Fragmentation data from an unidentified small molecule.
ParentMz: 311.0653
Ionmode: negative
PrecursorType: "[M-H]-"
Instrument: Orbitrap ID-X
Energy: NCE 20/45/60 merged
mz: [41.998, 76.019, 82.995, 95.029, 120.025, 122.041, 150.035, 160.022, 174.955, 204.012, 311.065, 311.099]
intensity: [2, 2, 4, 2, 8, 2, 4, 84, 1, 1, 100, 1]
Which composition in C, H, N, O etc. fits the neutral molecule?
C17H13FN2OS
Q: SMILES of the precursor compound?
O=C(NCc1ccc(F)cc1)c1ccc(-c2ccsc2)nc1
Annotated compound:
N-[(4-FLUOROPHENYL)METHYL]-6-(THIOPHEN-3-YL)PYRIDINE-3-CARBOXAMIDE
